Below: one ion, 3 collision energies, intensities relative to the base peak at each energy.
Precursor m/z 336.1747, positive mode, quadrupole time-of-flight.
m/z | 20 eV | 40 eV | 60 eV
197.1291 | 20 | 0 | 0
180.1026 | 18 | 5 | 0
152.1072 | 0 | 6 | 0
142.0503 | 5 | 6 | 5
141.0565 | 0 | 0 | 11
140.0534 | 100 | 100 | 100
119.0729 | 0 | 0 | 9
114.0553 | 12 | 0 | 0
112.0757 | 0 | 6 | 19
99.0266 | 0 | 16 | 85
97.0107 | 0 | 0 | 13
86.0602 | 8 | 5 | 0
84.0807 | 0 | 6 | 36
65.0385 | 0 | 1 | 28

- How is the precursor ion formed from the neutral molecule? [M+H]+
- Note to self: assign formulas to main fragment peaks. 197.1291 C10H17N2O2+, 180.1026 C10H14NO2+, 140.0534 C7H10NS+, 112.0757 C6H10NO+, 97.0107 C5H5S+, 84.0807 C5H10N+, 65.0385 C5H5+
- Composition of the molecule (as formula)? C17H25N3O2S
- Propose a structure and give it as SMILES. CC(NC(=O)C1CCCN(C(=O)C2CC2)C1)c1sc(C)nc1C
- Compound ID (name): 1-cyclopropanecarbonyl-N-[1-(2,4-dimethyl-1,3-thiazol-5-yl)ethyl]piperidine-3-carboxamide
